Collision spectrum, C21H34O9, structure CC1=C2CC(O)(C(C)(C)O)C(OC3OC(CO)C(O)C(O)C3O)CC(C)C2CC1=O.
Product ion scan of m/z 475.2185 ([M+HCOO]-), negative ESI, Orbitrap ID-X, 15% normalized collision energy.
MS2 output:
87.008=0.043
89.024=0.035
101.024=0.021
119.035=0.024
129.019=0.023
161.045=0.032
179.055=0.080
209.117=0.040
267.159=0.031
279.107=0.024
339.179=0.080
411.200=0.043
429.211=1.000
475.216=0.047
